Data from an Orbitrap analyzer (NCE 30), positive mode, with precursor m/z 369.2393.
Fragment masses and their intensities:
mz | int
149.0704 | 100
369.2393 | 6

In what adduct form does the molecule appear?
[M+H]+
Neutral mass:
368.2325
Give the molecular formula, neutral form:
C20H28N6O
What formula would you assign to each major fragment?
149.0704 C8H9N2O+
The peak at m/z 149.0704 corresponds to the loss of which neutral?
C12H20N4
Connectivity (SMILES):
Cc1cc(N2CCN(C(=O)c3cccnc3N(C)C)CC2)nc(C(C)C)n1
